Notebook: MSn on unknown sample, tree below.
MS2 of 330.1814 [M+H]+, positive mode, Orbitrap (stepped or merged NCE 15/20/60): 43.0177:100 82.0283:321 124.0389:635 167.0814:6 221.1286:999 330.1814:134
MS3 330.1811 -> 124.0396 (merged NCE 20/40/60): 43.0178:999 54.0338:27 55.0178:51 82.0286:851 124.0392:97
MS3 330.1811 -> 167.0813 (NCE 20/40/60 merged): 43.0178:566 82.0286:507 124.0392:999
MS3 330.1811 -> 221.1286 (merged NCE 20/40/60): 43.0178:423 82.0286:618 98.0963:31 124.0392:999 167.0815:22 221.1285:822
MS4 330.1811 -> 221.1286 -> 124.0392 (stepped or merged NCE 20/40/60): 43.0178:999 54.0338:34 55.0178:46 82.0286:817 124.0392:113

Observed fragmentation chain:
C18H24N3O3+ -(C12H18N2O)-> C6H6NO2+
C18H24N3O3+ -(C10H13NO)-> C8H11N2O2+
C18H24N3O3+ -(C6H7NO)-> C12H17N2O2+ -(C6H11N)-> C6H6NO2+
Q: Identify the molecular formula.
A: C18H23N3O3
Q: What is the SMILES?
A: Cc1cc(OCC2CCCN(C(=O)c3c(C)noc3C)C2)ccn1
